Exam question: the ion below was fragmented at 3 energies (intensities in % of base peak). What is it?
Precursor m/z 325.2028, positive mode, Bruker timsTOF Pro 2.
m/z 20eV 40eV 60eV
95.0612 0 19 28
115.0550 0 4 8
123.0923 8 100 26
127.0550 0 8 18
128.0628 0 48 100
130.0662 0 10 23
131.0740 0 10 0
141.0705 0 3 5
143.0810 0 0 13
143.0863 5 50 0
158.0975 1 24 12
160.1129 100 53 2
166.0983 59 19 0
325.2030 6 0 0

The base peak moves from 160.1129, C11H14N+, at the lowest energy to 128.0628, C10H8+, at the highest.
Anyone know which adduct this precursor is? [M+H]+
Determine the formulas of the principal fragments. 166.0983 C8H12N3O+, 160.1129 C11H14N+, 158.0975 C11H12N+, 143.0863 C11H11+, 130.0662 C9H8N+, 128.0628 C10H8+, 127.0550 C10H7+, 123.0923 C7H11N2+
Empirical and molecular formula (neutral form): C19H24N4O
Please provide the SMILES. Cc1cc(CC(C)NC(=O)N2Cc3ccccc3C3(CC3)C2)n[nH]1
